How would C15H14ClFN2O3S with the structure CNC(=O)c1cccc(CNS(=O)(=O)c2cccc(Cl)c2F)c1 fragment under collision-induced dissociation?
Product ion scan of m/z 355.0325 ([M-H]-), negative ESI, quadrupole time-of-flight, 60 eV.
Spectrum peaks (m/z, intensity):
high at m/z 102.035,174.962,111.002,64.969,63.961.
mid at m/z 144.003,207.962,77.039,110.998,104.050,64.973,218.048.
Collision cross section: 175.8
